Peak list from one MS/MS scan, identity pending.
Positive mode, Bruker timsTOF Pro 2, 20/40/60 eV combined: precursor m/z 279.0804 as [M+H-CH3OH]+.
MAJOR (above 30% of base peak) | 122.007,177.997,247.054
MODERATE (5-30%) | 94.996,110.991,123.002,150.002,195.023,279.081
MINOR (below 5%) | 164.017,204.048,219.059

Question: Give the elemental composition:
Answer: C14H18N2O4S
Question: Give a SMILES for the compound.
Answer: CCC(NC(=O)c1ncoc1-c1cccs1)C(OC)OC
